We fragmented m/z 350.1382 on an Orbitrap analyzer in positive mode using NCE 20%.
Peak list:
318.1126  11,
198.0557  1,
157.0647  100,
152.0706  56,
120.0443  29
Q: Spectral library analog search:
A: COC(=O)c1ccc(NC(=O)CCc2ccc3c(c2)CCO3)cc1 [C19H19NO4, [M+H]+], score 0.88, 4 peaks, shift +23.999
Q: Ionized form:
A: [M+H]+
Q: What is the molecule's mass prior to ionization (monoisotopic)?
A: 349.1314
Q: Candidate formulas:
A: C9H19F4N7OS (+0.4 ppm), C21H19NO4 (-1.4 ppm), C13H24Cl2F3N3 (+2.8 ppm); 36 CHNOPSFCl formulas within 5 ppm
Q: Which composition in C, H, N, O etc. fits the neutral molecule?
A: C21H19NO4
Q: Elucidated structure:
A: COC(=O)c1ccccc1NC(=O)CCc1ccc(-c2ccccc2)o1
